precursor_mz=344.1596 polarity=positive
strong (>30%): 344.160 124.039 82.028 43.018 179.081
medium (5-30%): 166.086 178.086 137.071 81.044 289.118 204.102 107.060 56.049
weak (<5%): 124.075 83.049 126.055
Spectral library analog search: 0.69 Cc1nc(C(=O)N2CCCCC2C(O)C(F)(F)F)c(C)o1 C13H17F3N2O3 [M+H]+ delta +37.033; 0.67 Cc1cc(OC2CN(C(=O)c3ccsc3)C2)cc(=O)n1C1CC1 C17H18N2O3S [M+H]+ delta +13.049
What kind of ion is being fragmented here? [M+H]+
Elemental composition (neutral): C18H21N3O4
Note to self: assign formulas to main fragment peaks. 124.039 C6H6NO2+; 82.028 C4H4NO+; 43.018 C2H3O+
Annotation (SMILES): O=c1cc(OC2CN(C(=O)c3c(C)noc3C)C2)cc(C)n1C1CC1
Instrument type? Orbitrap ID-X, MSn scans merged into one pseudo-MS2
Collision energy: stepped or merged NCE 20/30/40/60
